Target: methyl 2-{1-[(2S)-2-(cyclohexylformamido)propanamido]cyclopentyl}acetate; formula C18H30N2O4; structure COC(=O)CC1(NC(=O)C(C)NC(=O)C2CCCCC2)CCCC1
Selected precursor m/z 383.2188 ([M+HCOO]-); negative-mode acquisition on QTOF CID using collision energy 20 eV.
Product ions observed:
m/z: 337.2130, i: 0.61 | m/z: 305.1864, i: 0.07 | m/z: 263.1763, i: 0.05 | m/z: 197.1298, i: 1.00
CCS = 190.7
